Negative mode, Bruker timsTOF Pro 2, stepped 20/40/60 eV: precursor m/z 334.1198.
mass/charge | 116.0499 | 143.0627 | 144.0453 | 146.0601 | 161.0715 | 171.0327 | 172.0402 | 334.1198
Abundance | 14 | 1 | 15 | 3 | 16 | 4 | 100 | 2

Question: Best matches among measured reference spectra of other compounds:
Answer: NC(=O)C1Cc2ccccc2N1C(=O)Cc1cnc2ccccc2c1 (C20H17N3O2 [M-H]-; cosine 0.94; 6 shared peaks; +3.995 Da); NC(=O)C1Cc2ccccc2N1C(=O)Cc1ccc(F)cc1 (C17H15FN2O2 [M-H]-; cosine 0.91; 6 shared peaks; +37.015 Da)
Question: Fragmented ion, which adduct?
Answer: [M-H]-
Question: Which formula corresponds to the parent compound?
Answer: C19H17N3O3
Question: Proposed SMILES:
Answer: NC(=O)C1Cc2ccccc2N1C(=O)Cc1ccc2c(c1)NC(=O)C2
